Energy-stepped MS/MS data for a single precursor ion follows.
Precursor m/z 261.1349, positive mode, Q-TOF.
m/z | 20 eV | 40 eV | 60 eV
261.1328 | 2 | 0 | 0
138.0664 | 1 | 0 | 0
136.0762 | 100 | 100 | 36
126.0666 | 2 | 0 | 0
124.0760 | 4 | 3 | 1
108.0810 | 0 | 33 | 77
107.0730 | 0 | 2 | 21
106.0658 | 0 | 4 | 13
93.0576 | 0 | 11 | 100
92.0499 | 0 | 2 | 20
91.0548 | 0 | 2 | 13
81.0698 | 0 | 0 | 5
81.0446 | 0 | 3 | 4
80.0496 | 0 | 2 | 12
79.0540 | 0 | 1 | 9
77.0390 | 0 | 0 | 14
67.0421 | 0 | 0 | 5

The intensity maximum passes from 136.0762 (C8H10NO+) at low energy to 93.0576 (C6H7N+) at high energy.
Question: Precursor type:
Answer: [M+H]+
Question: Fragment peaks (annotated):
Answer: 136.0762 C8H10NO+; 108.0810 C7H10N+; 107.0730 C7H9N+; 106.0658 C7H8N+; 93.0576 C6H7N+; 92.0499 C6H6N+; 80.0496 C5H6N+
Question: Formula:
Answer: C13H16N4O2
Question: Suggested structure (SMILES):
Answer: Cc1cc(C)c(CNC(=O)Cn2cccn2)c(=O)[nH]1
